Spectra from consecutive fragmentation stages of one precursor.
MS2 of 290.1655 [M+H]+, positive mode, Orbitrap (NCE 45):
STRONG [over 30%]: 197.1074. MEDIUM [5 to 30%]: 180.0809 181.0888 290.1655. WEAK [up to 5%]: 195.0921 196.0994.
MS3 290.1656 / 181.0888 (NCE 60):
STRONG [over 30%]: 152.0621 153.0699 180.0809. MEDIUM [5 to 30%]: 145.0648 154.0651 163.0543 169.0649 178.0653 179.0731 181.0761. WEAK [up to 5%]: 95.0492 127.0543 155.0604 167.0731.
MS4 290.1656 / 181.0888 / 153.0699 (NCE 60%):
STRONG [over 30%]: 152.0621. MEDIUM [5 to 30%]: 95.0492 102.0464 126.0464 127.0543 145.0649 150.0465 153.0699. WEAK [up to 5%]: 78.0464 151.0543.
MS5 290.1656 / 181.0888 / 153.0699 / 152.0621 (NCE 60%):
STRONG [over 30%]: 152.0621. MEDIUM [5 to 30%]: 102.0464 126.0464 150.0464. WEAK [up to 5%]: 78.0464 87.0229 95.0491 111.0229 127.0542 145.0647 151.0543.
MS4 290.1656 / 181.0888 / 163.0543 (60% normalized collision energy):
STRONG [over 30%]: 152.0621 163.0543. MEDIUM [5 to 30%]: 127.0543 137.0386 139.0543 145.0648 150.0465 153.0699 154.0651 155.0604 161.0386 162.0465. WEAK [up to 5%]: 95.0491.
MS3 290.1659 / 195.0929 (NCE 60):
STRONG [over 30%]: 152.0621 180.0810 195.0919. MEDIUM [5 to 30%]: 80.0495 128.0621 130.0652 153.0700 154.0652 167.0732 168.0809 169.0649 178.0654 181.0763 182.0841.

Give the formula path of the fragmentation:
C19H20N3+, minus C6H9N2 gives C13H11N+, minus CH2N gives C12H9+, minus H gives C12H8+
C19H20N3+, minus C6H9N2 gives C13H11N+, minus H4N gives C13H7+
C19H20N3+, minus C6H9N gives C13H11N2+
1. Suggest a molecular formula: C19H19N3
2. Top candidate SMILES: Nc1ccc(C(c2ccc(N)cc2)c2ccc(N)cc2)cc1
